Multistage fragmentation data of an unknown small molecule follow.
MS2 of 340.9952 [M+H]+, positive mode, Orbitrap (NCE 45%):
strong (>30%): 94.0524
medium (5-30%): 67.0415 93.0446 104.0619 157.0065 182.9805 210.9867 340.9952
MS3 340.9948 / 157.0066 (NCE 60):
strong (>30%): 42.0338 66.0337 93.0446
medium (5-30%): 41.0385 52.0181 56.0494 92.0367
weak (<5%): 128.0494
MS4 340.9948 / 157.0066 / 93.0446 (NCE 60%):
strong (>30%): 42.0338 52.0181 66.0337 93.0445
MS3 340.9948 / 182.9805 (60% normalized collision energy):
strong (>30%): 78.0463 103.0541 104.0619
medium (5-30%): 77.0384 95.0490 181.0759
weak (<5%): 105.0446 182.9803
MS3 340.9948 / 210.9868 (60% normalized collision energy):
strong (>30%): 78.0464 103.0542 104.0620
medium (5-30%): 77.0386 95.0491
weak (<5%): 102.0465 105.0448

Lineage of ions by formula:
C13H14BrN2O2S+, minus C8H9Br gives C5H5N2O2S+, minus O2S gives C5H5N2+
C13H14BrN2O2S+, minus C5H6N2O2S gives C8H8Br+
formula	C13H13BrN2O2S
smiles	Cc1cc(Br)c(S(=O)(=O)Nc2ccncc2)cc1C
name	2-bromo-4,5-dimethyl-N-(4-pyridinyl)benzenesulfonamide
